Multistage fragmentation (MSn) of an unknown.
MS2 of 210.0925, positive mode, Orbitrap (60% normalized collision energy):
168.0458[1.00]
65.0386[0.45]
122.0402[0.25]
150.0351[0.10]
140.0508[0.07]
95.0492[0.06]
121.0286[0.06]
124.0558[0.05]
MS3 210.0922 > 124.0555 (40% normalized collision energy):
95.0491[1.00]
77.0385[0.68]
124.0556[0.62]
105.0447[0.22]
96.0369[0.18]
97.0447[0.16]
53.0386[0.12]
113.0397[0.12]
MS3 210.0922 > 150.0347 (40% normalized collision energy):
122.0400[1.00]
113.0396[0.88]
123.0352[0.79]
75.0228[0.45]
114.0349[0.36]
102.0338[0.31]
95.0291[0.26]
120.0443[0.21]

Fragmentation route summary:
C11H13FNO2+ -(C4H6O2)-> C7H7FN+
C11H13FNO2+ -(C3H8O)-> C8H5FNO+
1. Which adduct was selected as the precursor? [M+H]+
2. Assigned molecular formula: C11H12FNO2
3. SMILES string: O=C(O)c1ccc(F)c(N2CCCC2)c1
